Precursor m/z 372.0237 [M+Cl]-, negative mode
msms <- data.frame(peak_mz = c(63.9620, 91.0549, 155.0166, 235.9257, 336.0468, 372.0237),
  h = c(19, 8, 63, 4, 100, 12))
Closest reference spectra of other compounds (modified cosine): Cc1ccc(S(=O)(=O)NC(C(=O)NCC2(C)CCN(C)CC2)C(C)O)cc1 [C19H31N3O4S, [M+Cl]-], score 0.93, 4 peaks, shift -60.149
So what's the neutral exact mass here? 337.0539
Candidate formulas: C9H15F4N3O2S2 (+0.3 ppm), C16H16ClNO3S (+1.1 ppm), C15H16NO4PS (+1.6 ppm), C12H17FNO5PS (-1.8 ppm), C12H15ClF2N3O2P (-4.6 ppm); 46 CHNOPSFCl formulas within 5 ppm
Assigned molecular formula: C16H16ClNO3S
Sum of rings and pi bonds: 9
Putative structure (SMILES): Cc1ccc(S(=O)(=O)CCC(=O)Nc2ccc(Cl)cc2)cc1
Q: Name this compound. N-(4-chlorophenyl)-3-[(4-methylphenyl)sulfonyl]propanamide
Instrument: Orbitrap ID-X, MSn scans merged into one pseudo-MS2
Collision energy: merged NCE 15/20/40/60
